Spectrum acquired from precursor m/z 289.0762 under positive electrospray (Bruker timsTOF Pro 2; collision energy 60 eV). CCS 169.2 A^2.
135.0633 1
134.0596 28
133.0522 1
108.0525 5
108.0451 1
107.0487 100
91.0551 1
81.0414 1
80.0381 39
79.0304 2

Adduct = [M+H]+
Candidate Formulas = C14H18Cl2O2 (+1.9 ppm), C13H12N4O2S (+2.9 ppm), C14H13N2O3P (+8.8 ppm), C10H22ClO3PS (-9.2 ppm), C8H10F2N8S (-9.7 ppm); 50 CHNOPSFCl formulas within 10 ppm
Formula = C13H12N4O2S
Smiles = c1cc(C)cc(S(=O)(=O)Nc2ccc3nncn3c2)c1
